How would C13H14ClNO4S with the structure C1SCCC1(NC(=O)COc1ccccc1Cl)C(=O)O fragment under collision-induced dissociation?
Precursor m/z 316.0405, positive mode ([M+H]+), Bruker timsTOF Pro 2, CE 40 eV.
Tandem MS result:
{"ms2": {"77.039": [37, "C6H5+"], "81.057": 3, "85.010": [36, "C4H5S+"], "86.018": [9, "C4H6S+"], "87.026": [23, "C4H7S+"], "97.012": [2, "C5H5S+"], "99.027": [5, "C5H7S+"], "102.037": [34, "C4H8NS+"], "103.020": [3, "C4H7OS+"], "105.034": [9, "C7H5O+"], "111.000": [30, "C6H4Cl+"], "113.015": [56, "C6H6Cl+"], "114.038": [57, "C5H8NS+"], "131.016": [7, "C5H7O2S+"], "141.010": [100, "C7H6ClO+"], "143.038": 3}}
Collision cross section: 166.2
